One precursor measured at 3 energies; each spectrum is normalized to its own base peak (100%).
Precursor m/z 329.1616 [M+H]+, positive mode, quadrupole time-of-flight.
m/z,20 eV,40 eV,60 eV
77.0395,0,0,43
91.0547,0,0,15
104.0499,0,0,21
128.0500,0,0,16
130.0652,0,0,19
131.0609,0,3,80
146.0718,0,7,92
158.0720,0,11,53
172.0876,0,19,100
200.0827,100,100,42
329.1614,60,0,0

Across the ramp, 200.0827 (C11H10N3O+) is the base peak at the low end and 172.0876 (C10H10N3+) at the high end.
Can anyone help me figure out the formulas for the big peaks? 200.0827 C11H10N3O+, 172.0876 C10H10N3+, 158.0720 C9H8N3+, 146.0718 C8H8N3+, 130.0652 C9H8N+, 128.0500 C9H6N+, 104.0499 C7H6N+, 77.0395 C6H5+
Elemental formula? C17H20N4O3
Structure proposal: CC1(C(=O)O)CCN(C(=O)CCc2nncn2-c2ccccc2)C1
